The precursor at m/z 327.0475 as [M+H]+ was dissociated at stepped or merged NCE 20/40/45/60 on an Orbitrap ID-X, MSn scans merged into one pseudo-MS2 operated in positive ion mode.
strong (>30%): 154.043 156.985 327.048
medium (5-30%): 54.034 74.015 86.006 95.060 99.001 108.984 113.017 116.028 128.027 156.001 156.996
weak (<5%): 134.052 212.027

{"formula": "C13H12ClFN4OS", "smiles": "Cc1nnc(N2CC(NC(=O)c3cc(F)cc(Cl)c3)C2)s1"}
